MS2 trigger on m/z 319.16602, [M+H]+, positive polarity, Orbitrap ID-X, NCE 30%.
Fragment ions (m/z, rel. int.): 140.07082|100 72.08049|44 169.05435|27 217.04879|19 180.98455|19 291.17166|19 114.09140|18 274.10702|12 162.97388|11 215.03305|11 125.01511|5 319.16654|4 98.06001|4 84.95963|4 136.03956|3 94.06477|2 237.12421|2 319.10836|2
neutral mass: 318.1580
precursor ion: C17H23N2O4+
fragments: 291.17166 C16H23N2O3+, 274.10702 C15H16NO4+, 140.07082 C7H10NO2+, 114.09140 C6H12NO+, 72.08049 C4H10N+
neutral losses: CO (carbon monoxide) to 291.17166
formula: C17H22N2O4
rdbe: 8
groups: imide, tertiary amine, benzene ring, morpholine
smiles: CCCOc1ccccc1N1C(=O)CC(N2CCOCC2)C1=O
